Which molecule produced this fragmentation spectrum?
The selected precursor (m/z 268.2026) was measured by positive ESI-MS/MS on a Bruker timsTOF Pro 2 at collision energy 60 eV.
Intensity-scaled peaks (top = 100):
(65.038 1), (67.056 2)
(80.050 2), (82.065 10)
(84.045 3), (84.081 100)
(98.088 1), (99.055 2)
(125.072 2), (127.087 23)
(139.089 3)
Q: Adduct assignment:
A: [M+H]+
Q: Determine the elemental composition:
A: C14H25N3O2
Q: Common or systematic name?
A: N-[1-(3-methylbutanoyl)piperidin-4-yl]azetidine-1-carboxamide
Q: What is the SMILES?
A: CC(C)CC(=O)N1CCC(NC(=O)N2CCC2)CC1
